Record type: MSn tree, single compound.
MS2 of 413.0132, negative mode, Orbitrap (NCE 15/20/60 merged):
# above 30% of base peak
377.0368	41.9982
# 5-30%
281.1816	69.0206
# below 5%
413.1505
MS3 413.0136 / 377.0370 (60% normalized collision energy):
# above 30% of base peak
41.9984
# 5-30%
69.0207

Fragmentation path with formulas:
C14H15BrClN6O2-, minus ClH gives C14H14BrN6O2-
Ion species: [M+Cl]-. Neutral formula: C14H15BrN6O2. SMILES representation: CC(C)C(Oc1ccc(Br)cc1)c1noc(Cn2cnnn2)n1.
